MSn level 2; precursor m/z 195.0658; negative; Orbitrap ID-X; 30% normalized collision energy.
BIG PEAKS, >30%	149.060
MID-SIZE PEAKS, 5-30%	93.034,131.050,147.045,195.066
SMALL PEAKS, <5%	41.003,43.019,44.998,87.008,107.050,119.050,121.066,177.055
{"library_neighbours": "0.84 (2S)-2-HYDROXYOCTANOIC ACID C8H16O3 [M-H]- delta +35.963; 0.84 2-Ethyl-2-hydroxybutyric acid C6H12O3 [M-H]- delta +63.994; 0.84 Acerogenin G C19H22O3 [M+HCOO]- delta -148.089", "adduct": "[M-H]-", "neutral_mass": "196.0736", "candidate_formulas": "C8H14F2OS (-1.4 ppm), C5H13ClN4O2 (+1.9 ppm), C10H12O4 (-2.5 ppm), C11H13FS (+4.5 ppm)", "formula": "C10H12O4", "fragments": "177.055 C10H9O3-, 149.060 C9H9O2-, 131.050 C9H7O-, 93.034 C6H5O-, 43.019 C2H3O-", "class": "Benzenoids > Phenols > 1-hydroxy-2-unsubstituted benzenoids", "name": "2-hydroxy-4-(4-hydroxyphenyl)butanoic acid", "smiles": "Oc1ccc(CCC(O)C(=O)O)cc1"}
